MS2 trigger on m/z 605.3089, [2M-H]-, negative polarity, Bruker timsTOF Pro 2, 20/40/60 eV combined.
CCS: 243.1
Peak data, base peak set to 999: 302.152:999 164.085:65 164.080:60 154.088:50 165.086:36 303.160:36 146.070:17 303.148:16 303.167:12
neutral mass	303.1583
formula	C16H21N3O3
rdbe	8
smiles	O=C(NC1C2CCC(C2)C1C(=O)O)C1CCn2cncc2C1
